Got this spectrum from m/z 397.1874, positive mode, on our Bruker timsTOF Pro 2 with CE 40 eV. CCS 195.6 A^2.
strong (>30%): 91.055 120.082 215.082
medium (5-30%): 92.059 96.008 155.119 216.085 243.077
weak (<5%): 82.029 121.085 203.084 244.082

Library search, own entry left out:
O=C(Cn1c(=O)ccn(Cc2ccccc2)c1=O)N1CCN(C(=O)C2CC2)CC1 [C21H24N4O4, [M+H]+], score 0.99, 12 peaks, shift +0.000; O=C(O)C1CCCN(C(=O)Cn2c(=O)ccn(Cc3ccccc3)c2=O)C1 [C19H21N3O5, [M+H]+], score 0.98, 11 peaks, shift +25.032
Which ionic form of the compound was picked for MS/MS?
[M+H]+
State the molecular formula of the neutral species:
C21H24N4O4
Annotate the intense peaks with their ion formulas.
243.077 C13H11N2O3+, 215.082 C12H11N2O2+, 155.119 C8H15N2O+, 120.082 C8H10N+, 96.008 C4H2NO2+, 91.055 C7H7+
Telltale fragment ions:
91.055 = benzyl/tropylium
Sum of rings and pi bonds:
12
Q: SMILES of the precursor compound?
CN1CC2C(CCCN2C(=O)Cn2c(=O)ccn(Cc3ccccc3)c2=O)C1=O
